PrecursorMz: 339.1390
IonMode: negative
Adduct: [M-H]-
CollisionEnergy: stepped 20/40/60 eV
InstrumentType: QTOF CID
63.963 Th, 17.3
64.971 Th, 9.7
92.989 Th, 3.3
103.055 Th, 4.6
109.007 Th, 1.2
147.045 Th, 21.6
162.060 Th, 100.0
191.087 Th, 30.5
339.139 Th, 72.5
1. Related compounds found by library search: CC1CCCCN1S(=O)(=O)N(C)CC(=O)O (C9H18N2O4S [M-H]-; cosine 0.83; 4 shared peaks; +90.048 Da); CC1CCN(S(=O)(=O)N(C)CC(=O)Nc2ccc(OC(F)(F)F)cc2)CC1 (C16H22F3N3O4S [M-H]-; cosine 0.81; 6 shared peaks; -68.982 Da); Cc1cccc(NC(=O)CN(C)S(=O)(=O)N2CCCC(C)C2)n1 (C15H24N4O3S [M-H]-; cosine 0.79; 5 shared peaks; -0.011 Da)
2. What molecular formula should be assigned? C16H24N2O4S
3. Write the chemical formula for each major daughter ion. 162.060 C6H12NO2S-, 147.045 C9H7O2-, 103.055 C8H7-, 92.989 CH3NO2S-, 64.971 HO2S-, 63.963 O2S-
4. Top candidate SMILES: CN(C(Cc1ccccc1)C(=O)O)S(=O)(=O)N1CCCCCC1
5. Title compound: 2-[(azepane-1-sulfonyl)(methyl)amino]-3-phenylpropanoic acid
